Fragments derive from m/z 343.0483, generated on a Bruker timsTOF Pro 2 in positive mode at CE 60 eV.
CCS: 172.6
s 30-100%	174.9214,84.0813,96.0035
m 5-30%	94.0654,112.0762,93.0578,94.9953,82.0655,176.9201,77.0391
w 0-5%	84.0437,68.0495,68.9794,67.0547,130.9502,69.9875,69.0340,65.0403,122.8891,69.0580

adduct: [M+H]+
precursor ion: C14H20BrN2OS+
diagnostic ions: 84.0813 = tetrahydropyridinium (piperidine type)
formula: C14H19BrN2OS
rdbe: 6
groups: amide, secondary amine, piperidine, thiophene, aryl bromide
name: N-[(5-bromothiophen-3-yl)methyl]-N-cyclopropylpiperidine-4-carboxamide
smiles: c1(Br)cc(CN(C(=O)C2CCNCC2)C2CC2)cs1
